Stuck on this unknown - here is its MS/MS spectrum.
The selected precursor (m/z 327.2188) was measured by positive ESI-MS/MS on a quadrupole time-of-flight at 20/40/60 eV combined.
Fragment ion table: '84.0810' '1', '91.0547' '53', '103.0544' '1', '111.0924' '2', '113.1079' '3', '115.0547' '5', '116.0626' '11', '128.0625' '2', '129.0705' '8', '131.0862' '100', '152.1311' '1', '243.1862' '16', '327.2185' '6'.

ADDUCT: [M+H]+
FORMULA: C19H26N4O
SMILES: CC(=Cc1ccccc1)CN1CCN(C(C)c2nc(C)no2)CC1
